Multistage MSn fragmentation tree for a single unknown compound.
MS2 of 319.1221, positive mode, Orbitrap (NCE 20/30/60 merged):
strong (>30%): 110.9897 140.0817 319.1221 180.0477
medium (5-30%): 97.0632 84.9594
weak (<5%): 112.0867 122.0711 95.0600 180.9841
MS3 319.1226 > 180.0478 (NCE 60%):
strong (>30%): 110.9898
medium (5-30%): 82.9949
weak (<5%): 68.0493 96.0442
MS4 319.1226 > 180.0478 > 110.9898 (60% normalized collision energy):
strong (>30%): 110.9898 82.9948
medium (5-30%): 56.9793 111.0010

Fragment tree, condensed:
C15H19N4O2S+ -(C6H9N3O)-> C9H10NOS+ -(C4H7N)-> C5H3OS+
Adduct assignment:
[M+H]+
What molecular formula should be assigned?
C15H18N4O2S
Deduced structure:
CN(C)c1cncc(OC2CCN(C(=O)c3cccs3)C2)n1
